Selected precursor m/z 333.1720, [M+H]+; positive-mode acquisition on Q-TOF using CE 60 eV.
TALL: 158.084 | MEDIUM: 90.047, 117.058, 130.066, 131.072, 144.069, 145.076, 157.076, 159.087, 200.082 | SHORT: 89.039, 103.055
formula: C20H20N4O
smiles: O=C(NCc1ccc(-n2ccnc2)cc1)NCC1Cc2ccccc21
name: 3-({bicyclo[4.2.0]octa-1,3,5-trien-7-yl}methyl)-1-{[4-(1H-imidazol-1-yl)phenyl]methyl}urea
